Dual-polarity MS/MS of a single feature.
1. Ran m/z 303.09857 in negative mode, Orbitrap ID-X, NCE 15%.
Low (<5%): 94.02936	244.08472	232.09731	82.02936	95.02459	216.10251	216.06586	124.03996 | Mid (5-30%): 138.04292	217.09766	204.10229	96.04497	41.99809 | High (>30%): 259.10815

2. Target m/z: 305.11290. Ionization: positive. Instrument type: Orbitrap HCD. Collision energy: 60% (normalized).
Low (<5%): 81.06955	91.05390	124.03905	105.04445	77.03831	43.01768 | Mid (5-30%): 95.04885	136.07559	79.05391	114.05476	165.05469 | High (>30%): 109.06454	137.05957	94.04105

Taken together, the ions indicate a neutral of 304.1058 from 303.09857 as [M-H]-; 304.1056 from 305.11290 as [M+H]+.
Which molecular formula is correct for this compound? C15H16N2O5
Dominant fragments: from the [M+H]+ precursor, 137.05957 C8H9O2+; 136.07559 C8H10NO+; 109.06454 C7H9O+; 95.04885 C6H7O+; 94.04105 C6H6O+
SMILES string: COc1ccc(C(NC(=O)Cc2cc(C)on2)C(=O)O)cc1
